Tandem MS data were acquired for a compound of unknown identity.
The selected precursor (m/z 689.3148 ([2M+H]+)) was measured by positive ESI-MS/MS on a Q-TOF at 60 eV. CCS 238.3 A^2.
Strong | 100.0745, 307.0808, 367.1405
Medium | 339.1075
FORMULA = C19H21FN2O3
SMILES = CC(=O)NC(C)(C)C(=O)Nc1cccc(COc2cccc(F)c2)c1
